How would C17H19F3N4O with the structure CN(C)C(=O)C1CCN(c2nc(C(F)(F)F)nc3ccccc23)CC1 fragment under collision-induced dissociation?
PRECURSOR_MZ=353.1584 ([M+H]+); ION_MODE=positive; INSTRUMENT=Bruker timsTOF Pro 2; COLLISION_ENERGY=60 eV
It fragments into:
129.0452 999 C8H5N2+
252.0748 777 C12H9F3N3+
72.0445 692 C3H6NO+
232.0691 676
226.0592 667 C10H7F3N3+
78.0150 526
167.0610 508
206.0530 487 C10H6F2N3+
280.1058 395 C14H13F3N3+
195.0369 352
140.0500 335
67.0542 327 C5H7+
212.0623 317 C12H7FN3+
215.0429 311
112.1124 262 C7H14N+
197.0325 261 C9H4F3N2+
130.0380 213
182.0724 206
168.0260 194
225.0630 171 C11H8F3N2+
Ion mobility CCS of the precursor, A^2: 173.2
